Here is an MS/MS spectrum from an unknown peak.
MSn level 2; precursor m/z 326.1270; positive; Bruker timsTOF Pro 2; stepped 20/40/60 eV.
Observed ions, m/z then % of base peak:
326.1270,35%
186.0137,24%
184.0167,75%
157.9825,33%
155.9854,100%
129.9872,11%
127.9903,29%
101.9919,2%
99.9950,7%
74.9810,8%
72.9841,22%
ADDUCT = [M+H]+
NEUTRAL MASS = 325.1193
PRECURSOR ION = C15H21ClN3O3+
FRAGMENTS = 184.0167 C8H7ClNO2+, 155.9854 C6H3ClNO2+, 127.9903 C5H3ClNO+
FORMULA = C15H20ClN3O3
RDBE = 7
GROUPS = amide; tertiary amine; pyridine; piperazine; morpholine; aryl chloride
SMILES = CCOc1ncc(C(=O)N2CCN3CCOCC3C2)cc1Cl
